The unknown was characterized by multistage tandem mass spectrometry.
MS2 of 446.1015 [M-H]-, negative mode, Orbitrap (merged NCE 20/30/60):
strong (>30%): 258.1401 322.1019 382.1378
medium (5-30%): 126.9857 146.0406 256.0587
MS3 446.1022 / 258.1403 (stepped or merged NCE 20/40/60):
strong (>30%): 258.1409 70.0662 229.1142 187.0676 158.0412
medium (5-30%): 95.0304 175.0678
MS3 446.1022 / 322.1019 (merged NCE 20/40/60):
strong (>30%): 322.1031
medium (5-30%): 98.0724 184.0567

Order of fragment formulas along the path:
C21H21FN3O3S2-, minus C6H4O3S2 gives C15H17FN3-
C21H21FN3O3S2-, minus C3H5FO2S gives C18H16N3OS-
Neutral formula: C21H22FN3O3S2
Resolved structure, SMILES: CC1=C(c2ccc(F)cc2)S(=O)(=O)N=C1N1CCCN(C(=O)Cc2ccsc2)CC1
Identified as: 1-{4-[5-(4-FLUOROPHENYL)-4-METHYL-1,1-DIOXIDO-3-ISOTHIAZOLYL]-1,4-DIAZEPAN-1-YL}-2-(3-THIENYL)ETHANONE
